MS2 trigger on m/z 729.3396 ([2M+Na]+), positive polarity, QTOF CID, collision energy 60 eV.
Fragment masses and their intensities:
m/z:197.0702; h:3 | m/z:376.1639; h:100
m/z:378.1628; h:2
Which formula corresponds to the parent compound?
C20H23N3O3
What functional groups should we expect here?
amide; methoxy; tertiary amine; benzene ring
What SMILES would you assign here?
C(N)(=O)C1c2ccccc2CCN1CC(=O)NCc1ccccc1OC
Name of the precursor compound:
2-({[(2-methoxyphenyl)methyl]carbamoyl}methyl)-1,2,3,4-tetrahydroisoquinoline-1-carboxamide
